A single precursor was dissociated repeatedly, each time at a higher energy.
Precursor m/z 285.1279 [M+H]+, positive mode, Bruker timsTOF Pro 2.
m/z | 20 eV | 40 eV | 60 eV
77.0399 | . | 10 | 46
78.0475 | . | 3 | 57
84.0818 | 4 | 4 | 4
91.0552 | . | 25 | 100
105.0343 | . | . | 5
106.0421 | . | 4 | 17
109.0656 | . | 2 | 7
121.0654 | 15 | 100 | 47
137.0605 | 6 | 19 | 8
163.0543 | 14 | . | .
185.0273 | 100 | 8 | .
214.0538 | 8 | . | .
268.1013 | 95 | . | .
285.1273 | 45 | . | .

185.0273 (C8H9O3S+) is most intense at low collision energy but is overtaken by 91.0552 (C7H7+) at high collision energy.
fragments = 268.1013 C13H18NO3S+, 185.0273 C8H9O3S+, 121.0654 C8H9O+, 106.0421 C7H6O+, 91.0552 C7H7+, 78.0475 C6H6+, 77.0399 C6H5+
formula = C13H20N2O3S
smiles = COc1ccc(S(=O)(=O)N2CCCC2CN)c(C)c1
